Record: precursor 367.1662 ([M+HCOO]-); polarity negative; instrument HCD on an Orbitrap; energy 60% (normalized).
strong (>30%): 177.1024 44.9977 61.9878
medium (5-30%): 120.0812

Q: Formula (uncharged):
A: C20H22N2O2
Q: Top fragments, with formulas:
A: 120.0812 C8H10N-
Q: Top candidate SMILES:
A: Cc1ccc(NC(=O)CN2CC(c3ccccc3)CC2=O)cc1C
